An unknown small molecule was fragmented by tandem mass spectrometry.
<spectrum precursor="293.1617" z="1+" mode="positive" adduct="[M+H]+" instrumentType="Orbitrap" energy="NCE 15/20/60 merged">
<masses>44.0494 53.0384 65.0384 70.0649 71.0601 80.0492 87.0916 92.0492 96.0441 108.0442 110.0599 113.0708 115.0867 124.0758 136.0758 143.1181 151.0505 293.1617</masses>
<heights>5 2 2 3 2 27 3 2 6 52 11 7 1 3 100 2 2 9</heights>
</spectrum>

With [M+H]+ as the ion type, we get M = 293.1617 - 1.0073 = 292.1544.
Entry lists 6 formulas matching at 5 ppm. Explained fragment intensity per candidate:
C11H21FN4O4 -0.9 ppm, 32%
C12H25N2O4P -2.6 ppm, 32%
C14H20N4O3 +3.0 ppm, 100%
C12H22F2N4S +3.8 ppm, 20%
Best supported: C14H20N4O3, mass error +3.0 ppm, RDBE 7.
Interpretation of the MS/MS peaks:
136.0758 C8H10NO+, loss of C6H11N3O2
113.0708 C5H9N2O+, loss of C9H12N2O2
110.0599 C6H8NO+, loss of C8H13N3O2
108.0442 C6H6NO+, loss of C8H15N3O2
96.0441 C5H6NO+, loss of C9H15N3O2
87.0916 C4H11N2+, loss of C10H10N2O3
80.0492 C5H6N+, loss of C9H15N3O3
44.0494 C2H6N+, loss of C12H15N3O3
Candidate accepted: N1(C(=O)NCc2cccnc2OCC)CCNC(=O)C1C, C14H20N4O3.
